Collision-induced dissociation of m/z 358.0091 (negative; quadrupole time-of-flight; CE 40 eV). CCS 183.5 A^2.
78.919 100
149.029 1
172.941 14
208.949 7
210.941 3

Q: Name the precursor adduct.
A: [M-H]-
Q: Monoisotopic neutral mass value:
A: 359.0168
Q: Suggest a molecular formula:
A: C14H15BrFNO4
Q: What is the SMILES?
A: O=C(O)CN(C(=O)c1cc(Br)ccc1F)C1CCOCC1
